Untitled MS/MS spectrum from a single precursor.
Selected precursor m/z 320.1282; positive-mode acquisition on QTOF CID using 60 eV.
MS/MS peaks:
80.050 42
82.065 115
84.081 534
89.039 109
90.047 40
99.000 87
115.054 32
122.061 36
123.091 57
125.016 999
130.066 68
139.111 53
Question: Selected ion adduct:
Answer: [M+H]+
Question: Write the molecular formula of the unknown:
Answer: C15H18ClN5O
Question: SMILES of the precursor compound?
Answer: O=C(NCc1ccccc1Cl)c1cn(C2CCNCC2)nn1
